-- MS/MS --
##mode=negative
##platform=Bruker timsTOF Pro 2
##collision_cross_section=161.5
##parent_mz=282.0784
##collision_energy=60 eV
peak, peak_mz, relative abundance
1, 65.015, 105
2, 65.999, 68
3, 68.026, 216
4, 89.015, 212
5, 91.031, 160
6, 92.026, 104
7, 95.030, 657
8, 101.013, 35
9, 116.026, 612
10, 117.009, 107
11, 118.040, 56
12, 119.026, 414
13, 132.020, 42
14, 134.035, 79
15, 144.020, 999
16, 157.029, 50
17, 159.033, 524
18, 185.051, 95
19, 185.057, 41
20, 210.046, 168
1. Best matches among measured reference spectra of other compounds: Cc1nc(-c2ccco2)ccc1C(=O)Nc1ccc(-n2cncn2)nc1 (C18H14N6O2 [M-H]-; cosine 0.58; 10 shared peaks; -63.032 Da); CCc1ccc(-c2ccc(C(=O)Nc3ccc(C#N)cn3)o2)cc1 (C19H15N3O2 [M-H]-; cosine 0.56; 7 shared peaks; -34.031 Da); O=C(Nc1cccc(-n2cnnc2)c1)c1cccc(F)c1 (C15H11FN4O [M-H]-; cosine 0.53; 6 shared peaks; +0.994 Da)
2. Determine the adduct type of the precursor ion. [M-H]-
3. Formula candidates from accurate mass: C13H14FNO5 (+0.3 ppm), C14H10FN5O (-4.5 ppm), C16H14ClN3 (-6.9 ppm); 31 CHNOPSFCl formulas within 10 ppm
4. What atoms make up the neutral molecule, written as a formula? C14H10FN5O
5. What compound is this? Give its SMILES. c1cc(C(=O)Nc2ccc(-n3cncn3)nc2)ccc1F
6. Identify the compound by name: 4-fluoro-N-[6-(1H-1,2,4-triazol-1-yl)pyridin-3-yl]benzamide
